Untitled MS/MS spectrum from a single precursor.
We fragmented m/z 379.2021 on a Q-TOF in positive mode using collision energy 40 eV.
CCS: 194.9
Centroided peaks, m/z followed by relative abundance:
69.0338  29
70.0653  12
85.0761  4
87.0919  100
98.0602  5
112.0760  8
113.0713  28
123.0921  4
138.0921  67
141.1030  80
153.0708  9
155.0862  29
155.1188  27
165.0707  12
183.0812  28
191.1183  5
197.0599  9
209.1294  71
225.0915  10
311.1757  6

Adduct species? [M+H]+
Exact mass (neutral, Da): 378.1943
What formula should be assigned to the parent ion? C23H27N2O3+
For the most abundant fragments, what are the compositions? 209.1294 C11H17N2O2+, 155.0862 C12H11+, 141.1030 C7H13N2O+, 138.0921 C8H12NO+, 87.0919 C4H11N2+
Determine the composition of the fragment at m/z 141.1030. C7H13N2O+
Which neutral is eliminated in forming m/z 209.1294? C12H10O
Top-ranked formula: C23H26N2O3
Rings/DBs: 12
Please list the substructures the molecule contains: amide, benzene ring, piperazine
Give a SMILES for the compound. c1cccc(-c2ccccc2OCCC(=O)N2CCN(C(=O)C3CC3)CC2)c1
